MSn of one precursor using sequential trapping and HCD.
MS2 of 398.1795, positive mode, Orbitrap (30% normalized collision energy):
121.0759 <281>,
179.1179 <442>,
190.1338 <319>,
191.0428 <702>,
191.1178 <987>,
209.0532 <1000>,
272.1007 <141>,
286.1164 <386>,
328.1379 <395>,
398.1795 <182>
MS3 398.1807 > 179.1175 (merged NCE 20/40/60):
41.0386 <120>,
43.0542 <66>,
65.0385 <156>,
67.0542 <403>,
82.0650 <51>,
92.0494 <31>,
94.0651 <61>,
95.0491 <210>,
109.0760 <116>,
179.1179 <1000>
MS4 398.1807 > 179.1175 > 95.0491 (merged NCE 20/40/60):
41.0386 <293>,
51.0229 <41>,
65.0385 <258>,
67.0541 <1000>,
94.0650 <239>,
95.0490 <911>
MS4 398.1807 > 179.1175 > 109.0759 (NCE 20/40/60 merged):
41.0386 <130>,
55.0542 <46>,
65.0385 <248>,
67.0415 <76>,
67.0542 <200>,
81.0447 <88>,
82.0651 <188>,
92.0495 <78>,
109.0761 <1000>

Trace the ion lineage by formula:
C18H23F3N5O2+ -(C8H8F3N3O)-> C10H15N2O+ -(C4H6O)-> C6H9N2+
Adduct	[M+H]+
Formula	C18H22F3N5O2
Smiles	CC(C)c1nnc(C23CCC2CCN3C(=O)c2ccn(CCC(F)(F)F)n2)o1
